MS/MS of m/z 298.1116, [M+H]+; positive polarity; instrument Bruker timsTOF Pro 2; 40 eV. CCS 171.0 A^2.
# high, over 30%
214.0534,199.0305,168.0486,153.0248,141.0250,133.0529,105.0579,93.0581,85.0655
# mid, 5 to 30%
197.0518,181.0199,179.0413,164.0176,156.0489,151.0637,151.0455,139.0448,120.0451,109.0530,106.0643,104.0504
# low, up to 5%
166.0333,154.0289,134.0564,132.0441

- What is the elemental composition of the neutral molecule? C14H19NO4S
- Structure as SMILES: CS(=O)c1cccc(NC(=O)COCC2CCCO2)c1
